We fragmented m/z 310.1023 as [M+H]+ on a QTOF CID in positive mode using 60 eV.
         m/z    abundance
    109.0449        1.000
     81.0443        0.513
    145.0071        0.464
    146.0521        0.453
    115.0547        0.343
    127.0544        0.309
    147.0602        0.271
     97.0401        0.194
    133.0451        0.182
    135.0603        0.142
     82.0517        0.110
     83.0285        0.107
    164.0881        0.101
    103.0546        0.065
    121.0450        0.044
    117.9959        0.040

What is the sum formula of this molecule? C14H16FN3O2S. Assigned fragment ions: 147.0602 C10H8F+, 146.0521 C10H7F+, 145.0071 C4H5N2O2S+, 133.0451 C9H6F+, 127.0544 C10H7+, 115.0547 C9H7+, 109.0449 C7H6F+, 81.0443 C4H5N2+. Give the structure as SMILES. Cn1cc(S(=O)(=O)N2CCC(c3cccc(F)c3)C2)cn1.
